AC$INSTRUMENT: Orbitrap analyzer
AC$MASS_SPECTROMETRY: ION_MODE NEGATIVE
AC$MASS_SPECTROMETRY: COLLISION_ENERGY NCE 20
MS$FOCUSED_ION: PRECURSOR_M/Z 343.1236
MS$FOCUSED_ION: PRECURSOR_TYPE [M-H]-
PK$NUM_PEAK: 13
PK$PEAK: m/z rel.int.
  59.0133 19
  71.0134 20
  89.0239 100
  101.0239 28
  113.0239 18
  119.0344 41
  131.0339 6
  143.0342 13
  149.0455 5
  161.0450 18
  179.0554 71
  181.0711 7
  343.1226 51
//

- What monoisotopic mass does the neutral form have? 344.1319
- Best-matching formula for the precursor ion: C12H23O11-
- Main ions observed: 179.0554 C6H11O6-; 119.0344 C4H7O4-; 101.0239 C4H5O3-; 89.0239 C3H5O3-; 71.0134 C3H3O2-
- Which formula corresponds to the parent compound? C12H24O11
- Rings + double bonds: 1
- Chemical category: Lipids and lipid-like molecules > Fatty Acyls > Fatty acyl glycosides
- npclassifier: Carbohydrates > Saccharides
- What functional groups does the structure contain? alcohol; glycoside
- Structure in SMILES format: OCC(O)C(O)C(OC1OC(CO)C(O)C(O)C1O)C(O)CO
